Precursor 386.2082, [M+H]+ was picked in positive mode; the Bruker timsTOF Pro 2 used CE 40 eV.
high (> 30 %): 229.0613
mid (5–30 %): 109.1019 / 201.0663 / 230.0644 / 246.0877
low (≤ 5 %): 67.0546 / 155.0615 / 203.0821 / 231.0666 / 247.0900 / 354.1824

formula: C21H27N3O4
smiles: C1CCCC1(CCOC)CNC(=O)c1ccc(-n2ncc(C(=O)O)c2C)cc1
